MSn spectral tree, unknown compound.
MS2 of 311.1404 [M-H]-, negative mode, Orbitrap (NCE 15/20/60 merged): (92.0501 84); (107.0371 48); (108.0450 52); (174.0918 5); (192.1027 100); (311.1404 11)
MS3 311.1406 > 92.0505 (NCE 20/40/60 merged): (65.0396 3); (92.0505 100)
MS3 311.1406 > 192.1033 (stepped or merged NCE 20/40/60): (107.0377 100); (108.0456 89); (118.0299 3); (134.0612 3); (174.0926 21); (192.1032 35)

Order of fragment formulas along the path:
C18H19N2O3- -(C12H13NO3)-> C6H6N-
C18H19N2O3- -(C7H5NO)-> C11H14NO2-
Q: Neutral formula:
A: C18H20N2O3
Q: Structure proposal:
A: O=C(Nc1ccccc1)Nc1ccccc1OCC1CCCO1
